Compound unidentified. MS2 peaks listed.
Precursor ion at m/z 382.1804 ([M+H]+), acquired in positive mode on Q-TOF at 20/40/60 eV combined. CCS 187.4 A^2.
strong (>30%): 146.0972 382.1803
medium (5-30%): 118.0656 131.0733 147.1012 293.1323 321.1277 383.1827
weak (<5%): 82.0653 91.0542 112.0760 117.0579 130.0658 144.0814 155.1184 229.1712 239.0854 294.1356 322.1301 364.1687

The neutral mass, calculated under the [M+H]+ assumption, is 382.1804 - 1.0073 = 381.1731 Da.
Of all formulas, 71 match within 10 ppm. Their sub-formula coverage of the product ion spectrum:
C16H21F2N7O2 +1.7 ppm, 83%
C18H27N3O4S +2.4 ppm, 82%
C19H20FN7O +4.7 ppm, 80%
C12H28N7O3PS +5.1 ppm, 85%
No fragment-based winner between C18H27N3O4S and C12H28N7O3PS; C18H27N3O4S is assigned (+2.4 ppm, RDBE 7).
Can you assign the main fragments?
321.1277 C16H21N2O3S+, loss of C2H7NO
293.1323 C15H21N2O2S+, loss of C3H7NO2
146.0972 C10H12N+, loss of C8H16N2O4S
131.0733 C9H9N+, loss of C9H19N2O4S
130.0658 C9H8N+, loss of C9H20N2O4S
118.0656 C8H8N+, loss of C10H20N2O4S
91.0542 C7H7+, loss of C11H21N3O4S; benzyl/tropylium
Bond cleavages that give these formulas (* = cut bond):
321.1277 *C(=O)C1CCN(S(=O)(=O)c2ccc3c(c2)N(C)CCC3)CC1
293.1323 *C1CCN(S(=O)(=O)c2ccc3c(c2)N(C)CCC3)CC1
146.0972 *c1ccc2c(c1)N(C)CCC2
131.0733 *c1ccc2c(c1)N(*)CCC2
Formula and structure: C18H27N3O4S; CN1CCCc2ccc(S(=O)(=O)N3CCC(C(=O)NCCO)CC3)cc21
